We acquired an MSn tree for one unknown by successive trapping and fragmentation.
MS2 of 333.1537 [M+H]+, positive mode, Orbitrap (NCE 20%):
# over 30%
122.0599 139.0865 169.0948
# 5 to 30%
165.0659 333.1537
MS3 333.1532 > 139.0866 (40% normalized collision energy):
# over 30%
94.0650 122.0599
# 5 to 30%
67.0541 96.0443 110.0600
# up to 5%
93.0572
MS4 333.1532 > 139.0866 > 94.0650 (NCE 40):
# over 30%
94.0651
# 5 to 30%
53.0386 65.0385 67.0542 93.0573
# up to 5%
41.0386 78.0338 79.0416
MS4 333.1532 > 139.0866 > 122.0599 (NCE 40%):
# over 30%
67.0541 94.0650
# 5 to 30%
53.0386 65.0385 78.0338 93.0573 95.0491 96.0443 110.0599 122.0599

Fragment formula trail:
C14H20F3N4O2+ -(C7H9F3N2O)-> C7H11N2O+ -(CH3NO)-> C6H8N+
C14H20F3N4O2+ -(C7H9F3N2O)-> C7H11N2O+ -(H3N)-> C7H8NO+
FORMULA: C14H19F3N4O2
SMILES: FC(F)(F)CN1CCC(NC(=O)NCc2cc(C)c[nH]c2=O)C1
